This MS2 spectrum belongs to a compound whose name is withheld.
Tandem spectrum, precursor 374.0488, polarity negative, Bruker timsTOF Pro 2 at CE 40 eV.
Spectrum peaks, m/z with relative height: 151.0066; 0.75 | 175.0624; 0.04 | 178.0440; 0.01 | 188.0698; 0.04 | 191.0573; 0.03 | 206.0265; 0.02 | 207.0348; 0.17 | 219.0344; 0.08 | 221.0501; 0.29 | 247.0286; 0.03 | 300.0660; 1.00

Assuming [M-H]-, subtracting the adduct gives 374.0488 + 1.0073 = 375.0561 Da for the neutral.
Of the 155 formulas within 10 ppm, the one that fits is C16H14ClN5O2S (+1.1 ppm, RDBE 12).
Fragment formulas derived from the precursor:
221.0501 C9H9N4OS-, loss of C7H4ClNO
219.0344 C9H7N4OS-, loss of C7H6ClNO
207.0348 C8H7N4OS-, loss of C8H6ClNO
175.0624 C8H7N4O-, loss of C8H6ClNOS
The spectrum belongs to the C16H14ClN5O2S compound Cc1nc2nc(SCC(=O)Nc3ccc(Cl)cc3)[nH]c(=O)c2nc1C.
